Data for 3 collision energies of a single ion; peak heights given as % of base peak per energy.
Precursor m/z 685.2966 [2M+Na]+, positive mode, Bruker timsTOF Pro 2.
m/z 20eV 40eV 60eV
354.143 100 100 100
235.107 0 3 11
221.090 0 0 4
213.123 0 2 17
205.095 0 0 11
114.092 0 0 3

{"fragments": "354.143 C17H21N3NaO4+; 235.107 C12H15N2O3+; 213.123 C10H17N2O3+; 205.095 C9H14N2NaO2+", "formula": "C17H21N3O4", "smiles": "CNC(=O)C1(COC)CCCN1C(=O)COc1ccccc1C#N"}
